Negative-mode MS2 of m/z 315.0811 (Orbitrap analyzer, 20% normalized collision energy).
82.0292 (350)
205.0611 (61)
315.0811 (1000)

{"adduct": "[M-H]-", "formula": "C16H16N2O3S", "groups": "amide; furan; thiophene", "smiles": "C(CN(Cc1ccoc1)C(=O)c1cnoc1C)c1cccs1"}
